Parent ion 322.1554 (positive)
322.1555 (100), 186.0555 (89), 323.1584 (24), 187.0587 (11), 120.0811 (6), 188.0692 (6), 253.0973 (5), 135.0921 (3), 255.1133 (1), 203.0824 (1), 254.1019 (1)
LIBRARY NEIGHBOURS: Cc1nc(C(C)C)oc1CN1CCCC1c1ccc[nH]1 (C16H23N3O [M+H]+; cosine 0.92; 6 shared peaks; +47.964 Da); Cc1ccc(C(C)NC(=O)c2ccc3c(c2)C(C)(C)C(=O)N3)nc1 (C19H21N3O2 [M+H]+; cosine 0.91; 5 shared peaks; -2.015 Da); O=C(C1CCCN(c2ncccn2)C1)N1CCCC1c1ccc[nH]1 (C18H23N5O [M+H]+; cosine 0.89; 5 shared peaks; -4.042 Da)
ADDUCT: [M+H]+
FORMULA: C19H19N3O2
PRECURSOR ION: C19H20N3O2+
FRAGMENTS: 188.0692 C11H10NO2+; 186.0555 C11H8NO2+; 120.0811 C8H10N+
SMILES: Cc1nc(-c2ccco2)ccc1C(=O)N1CCCC1c1ccc[nH]1
INSTRUMENT: Bruker timsTOF Pro 2
COLLISION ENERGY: 20 eV
CCS: 174.5
